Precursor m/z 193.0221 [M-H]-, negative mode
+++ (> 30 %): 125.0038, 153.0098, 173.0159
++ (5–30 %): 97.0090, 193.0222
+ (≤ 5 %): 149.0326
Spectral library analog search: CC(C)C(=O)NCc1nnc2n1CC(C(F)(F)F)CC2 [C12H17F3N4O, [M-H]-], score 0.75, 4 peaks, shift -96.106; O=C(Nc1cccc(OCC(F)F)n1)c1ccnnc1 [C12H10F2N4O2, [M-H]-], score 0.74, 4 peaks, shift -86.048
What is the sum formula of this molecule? C6H5F3N2O2
What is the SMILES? Cc1[nH]nc(C(F)(F)F)c1C(=O)O
Which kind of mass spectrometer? Orbitrap ID-X
Energy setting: 20% (normalized)
